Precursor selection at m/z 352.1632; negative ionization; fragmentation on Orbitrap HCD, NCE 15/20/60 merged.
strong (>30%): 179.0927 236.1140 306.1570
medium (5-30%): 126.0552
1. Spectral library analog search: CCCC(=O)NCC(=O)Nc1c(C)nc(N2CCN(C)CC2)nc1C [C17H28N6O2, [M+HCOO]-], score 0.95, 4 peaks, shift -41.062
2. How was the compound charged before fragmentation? [M+HCOO]-
3. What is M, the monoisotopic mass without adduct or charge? 307.1644
4. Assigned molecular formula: C14H21N5O3
5. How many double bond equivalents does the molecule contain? 7
6. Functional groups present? amide, morpholine, pyrimidine
7. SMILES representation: CCCC(=O)NCC(=O)Nc1cnc(N2CCOCC2)nc1
